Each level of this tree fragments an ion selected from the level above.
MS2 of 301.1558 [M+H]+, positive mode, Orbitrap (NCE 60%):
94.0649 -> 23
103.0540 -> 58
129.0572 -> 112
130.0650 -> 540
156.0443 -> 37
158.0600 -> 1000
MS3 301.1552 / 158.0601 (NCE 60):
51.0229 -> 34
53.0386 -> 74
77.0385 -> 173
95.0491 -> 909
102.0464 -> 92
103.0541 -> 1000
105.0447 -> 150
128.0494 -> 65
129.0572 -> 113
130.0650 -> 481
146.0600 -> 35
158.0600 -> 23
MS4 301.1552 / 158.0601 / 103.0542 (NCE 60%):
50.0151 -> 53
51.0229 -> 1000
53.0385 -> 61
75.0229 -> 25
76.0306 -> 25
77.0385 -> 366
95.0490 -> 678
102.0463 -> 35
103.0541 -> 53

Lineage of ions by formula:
C17H21N2O3+, minus C7H13NO2 gives C10H8NO+, minus C2HNO gives C8H7+
What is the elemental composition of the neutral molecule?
C17H20N2O3
2D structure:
COCC1(O)CCN(C(=O)c2cccc3cnccc23)CC1
